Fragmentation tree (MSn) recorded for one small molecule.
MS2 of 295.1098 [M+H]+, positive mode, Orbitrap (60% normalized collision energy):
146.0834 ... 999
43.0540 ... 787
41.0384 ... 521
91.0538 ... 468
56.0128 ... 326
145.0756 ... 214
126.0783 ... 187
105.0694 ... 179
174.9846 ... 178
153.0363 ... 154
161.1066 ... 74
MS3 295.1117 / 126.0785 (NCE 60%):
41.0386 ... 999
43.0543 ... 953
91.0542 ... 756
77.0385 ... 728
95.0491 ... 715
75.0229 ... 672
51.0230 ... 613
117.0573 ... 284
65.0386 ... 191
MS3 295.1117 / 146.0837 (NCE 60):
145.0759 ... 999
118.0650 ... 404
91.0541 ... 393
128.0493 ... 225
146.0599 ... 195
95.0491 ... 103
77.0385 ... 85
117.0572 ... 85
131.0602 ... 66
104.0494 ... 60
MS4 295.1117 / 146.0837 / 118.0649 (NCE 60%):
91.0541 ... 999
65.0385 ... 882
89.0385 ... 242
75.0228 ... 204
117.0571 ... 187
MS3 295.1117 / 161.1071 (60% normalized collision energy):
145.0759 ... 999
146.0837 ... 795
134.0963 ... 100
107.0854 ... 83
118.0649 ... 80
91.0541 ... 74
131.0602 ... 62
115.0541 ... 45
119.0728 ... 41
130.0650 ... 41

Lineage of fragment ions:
C14H19N2O3S+, minus C8H9O2S gives C6H10N2O+
Question: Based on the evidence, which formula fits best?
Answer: C14H18N2O3S
Question: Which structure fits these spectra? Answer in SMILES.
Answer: Cc1ccc(S(=O)(=O)Cc2noc(C(C)C)n2)cc1C
